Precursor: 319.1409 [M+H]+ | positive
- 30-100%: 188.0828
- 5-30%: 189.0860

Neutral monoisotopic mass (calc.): 318.1328
Anyone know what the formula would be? C15H18N4O4
Looking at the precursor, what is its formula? C15H19N4O4+
Give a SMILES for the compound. Cc1cc(C)n2nc(C)c(C(=O)N3CCOC(C(=O)O)C3)c2n1
Substance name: 4-{2,5,7-trimethylpyrazolo[1,5-a]pyrimidine-3-carbonyl}morpholine-2-carboxylic acid
Which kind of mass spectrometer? Bruker timsTOF Pro 2
CE: 20 eV
CCS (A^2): 169.5
